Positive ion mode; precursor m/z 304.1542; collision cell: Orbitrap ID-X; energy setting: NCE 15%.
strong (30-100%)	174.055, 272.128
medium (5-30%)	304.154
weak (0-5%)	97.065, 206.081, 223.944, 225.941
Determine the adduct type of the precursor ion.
[M+H]+
Monoisotopic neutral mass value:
303.1471
Which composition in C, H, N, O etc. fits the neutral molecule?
C17H21NO4
Deduced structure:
COCc1c(C(=O)NC2(C)CCOCC2)oc2ccccc12
